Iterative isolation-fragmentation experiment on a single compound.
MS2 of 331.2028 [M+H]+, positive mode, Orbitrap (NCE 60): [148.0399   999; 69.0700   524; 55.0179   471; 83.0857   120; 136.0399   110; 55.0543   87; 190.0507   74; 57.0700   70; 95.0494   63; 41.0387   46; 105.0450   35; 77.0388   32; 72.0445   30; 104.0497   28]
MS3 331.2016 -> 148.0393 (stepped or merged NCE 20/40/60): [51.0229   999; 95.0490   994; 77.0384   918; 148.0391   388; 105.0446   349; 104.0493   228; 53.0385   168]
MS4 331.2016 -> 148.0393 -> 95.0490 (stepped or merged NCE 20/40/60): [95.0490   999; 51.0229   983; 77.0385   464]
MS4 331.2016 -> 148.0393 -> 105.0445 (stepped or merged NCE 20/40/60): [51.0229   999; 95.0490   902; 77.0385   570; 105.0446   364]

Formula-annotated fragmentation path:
C19H27N2O3+ -(C11H21NO)-> C8H6NO2+
From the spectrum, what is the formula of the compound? C19H26N2O3. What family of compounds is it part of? Organoheterocyclic compounds > Benzoxazoles > Benzoxazolones. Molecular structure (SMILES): C(CC(=O)NC1CC(C)CC(C)(C)C1)n1c(=O)oc2ccccc21.
